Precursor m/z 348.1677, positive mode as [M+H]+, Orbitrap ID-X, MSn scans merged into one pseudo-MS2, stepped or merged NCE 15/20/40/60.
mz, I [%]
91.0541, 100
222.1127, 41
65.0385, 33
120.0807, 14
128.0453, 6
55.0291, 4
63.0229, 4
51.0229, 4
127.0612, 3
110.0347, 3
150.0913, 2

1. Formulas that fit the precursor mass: C13H22FN5O5 (-0.2 ppm), C11H24F3N5O2S (+0.4 ppm), C12H28F2N3O2PS (-1.1 ppm), C16H21N5O4 (+3.1 ppm); 24 CHNOPSFCl formulas within 5 ppm
2. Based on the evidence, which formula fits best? C16H21N5O4
3. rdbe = 9
4. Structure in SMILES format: NC(=O)c1ncn(C2OC(CNCc3ccccc3)C(O)C2O)c1N
